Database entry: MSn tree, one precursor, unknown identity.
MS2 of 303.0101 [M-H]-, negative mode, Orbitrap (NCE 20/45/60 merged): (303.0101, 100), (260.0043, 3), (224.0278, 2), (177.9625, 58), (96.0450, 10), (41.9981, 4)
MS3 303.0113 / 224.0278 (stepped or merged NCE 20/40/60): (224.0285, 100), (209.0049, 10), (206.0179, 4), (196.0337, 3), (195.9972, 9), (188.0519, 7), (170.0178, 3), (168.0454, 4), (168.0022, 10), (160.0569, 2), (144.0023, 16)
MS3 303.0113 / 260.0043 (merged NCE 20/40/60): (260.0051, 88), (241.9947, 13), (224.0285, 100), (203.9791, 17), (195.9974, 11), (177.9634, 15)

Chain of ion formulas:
C12H10Cl2FN2O2-, minus CH2ClNO gives C11H8ClFNO-
C12H10Cl2FN2O2-, minus CHNO gives C11H9Cl2FNO-
FORMULA: C12H11Cl2FN2O2
SMILES: O=C(Nc1cc(Cl)c(F)c(Cl)c1)C1CCCC(=O)N1
